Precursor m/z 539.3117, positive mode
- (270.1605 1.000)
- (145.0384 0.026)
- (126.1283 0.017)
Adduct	[2M+H]+
Formula	C16H19N3O
Groups	amide; pyridine
Smiles	c1ccc2c(C(=O)N(CC=C)C3CCCC3)c[nH]c2n1
Name	N-cyclopentyl-N-(prop-2-en-1-yl)-1H-pyrrolo[2,3-b]pyridine-3-carboxamide
Instrument	Bruker timsTOF Pro 2
Collision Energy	20 eV
Ccs	233.2
